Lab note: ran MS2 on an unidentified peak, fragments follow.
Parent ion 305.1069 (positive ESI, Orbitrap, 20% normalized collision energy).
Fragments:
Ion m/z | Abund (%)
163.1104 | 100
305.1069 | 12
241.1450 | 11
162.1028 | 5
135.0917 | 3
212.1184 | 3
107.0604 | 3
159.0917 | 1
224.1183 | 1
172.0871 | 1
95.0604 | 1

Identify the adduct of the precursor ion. [M+H]+
Monoisotopic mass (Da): 304.0994
Formula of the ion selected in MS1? C14H17N4O2S+
Fragment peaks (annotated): 163.1104 C9H13N3+; 162.1028 C9H12N3+; 135.0917 C8H11N2+
Any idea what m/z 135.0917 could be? C8H11N2+
What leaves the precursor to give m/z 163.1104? C5H4NO2S
MolecularFormula: C14H16N4O2S
Sum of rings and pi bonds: 9
Q: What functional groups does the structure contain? sulfonamide; pyridine; pyrazole
What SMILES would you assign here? n1(C)cc(C2=CCCN(S(=O)(=O)c3ccccn3)C2)cn1
